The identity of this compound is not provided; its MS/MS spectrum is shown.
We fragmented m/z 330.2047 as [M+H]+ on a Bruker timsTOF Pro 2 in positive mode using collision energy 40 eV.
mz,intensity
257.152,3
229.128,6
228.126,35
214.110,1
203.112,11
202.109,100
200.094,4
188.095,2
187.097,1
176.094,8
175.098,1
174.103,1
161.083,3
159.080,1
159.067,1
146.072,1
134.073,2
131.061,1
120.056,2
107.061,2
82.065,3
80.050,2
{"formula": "C16H23N7O", "smiles": "C1CN(CC(=O)NCC)CCN1c1ccc(-n2ccc(C)n2)nn1"}
